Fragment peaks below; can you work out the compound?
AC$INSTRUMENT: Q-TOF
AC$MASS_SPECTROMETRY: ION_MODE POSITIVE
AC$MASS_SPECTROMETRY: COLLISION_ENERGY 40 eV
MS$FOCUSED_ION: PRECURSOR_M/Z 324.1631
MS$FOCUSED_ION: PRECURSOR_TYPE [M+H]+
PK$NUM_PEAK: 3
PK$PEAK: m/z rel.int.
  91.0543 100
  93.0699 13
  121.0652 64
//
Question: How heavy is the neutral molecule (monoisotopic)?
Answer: 323.1555
Question: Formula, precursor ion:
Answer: C17H26NO3S+
Question: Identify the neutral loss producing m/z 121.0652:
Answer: C9H17NO2S
Question: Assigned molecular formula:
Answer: C17H25NO3S
Question: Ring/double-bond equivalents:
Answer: 6
Question: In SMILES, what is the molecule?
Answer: COc1ccccc1CN(CC1CCCO1)C(=O)C(C)SC
